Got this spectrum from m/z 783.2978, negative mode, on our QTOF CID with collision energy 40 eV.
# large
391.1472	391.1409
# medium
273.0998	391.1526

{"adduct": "[2M-H]-", "formula": "C23H21FN2O3"}
